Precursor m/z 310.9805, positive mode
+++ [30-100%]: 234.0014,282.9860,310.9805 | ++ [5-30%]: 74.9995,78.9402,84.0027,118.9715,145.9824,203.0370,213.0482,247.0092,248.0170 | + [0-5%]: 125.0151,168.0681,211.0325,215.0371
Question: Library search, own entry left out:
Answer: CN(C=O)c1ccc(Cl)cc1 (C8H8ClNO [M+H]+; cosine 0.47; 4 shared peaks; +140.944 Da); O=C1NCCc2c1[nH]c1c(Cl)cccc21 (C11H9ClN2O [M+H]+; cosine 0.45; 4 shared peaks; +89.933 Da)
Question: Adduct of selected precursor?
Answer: [M+H]+
Question: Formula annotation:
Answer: C13H8Cl2N2OS
Question: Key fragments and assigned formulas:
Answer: 282.9860 C12H9Cl2N2S+, 234.0014 C11H7ClN2S+, 118.9715 C4H4ClS+
Question: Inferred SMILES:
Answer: O=C1CN=C(c2ccccc2Cl)c2cc(Cl)sc2N1
Question: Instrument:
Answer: Orbitrap ID-X, MSn scans merged into one pseudo-MS2
Question: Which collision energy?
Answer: stepped or merged NCE 20/40/45/60
